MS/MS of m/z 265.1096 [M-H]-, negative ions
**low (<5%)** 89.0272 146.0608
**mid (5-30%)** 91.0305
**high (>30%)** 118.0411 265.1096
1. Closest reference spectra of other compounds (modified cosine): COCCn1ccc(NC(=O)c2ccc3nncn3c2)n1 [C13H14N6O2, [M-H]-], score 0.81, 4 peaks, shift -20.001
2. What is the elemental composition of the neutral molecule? C15H14N4O
3. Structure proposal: Cc1ccc(NC(=O)c2ccc3nncn3c2)c(C)c1
4. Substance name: N-(2,4-dimethylphenyl)-[1,2,4]triazolo[4,3-a]pyridine-6-carboxamide
5. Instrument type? Bruker timsTOF Pro 2
6. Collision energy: stepped 20/40/60 eV
7. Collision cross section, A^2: 165.4
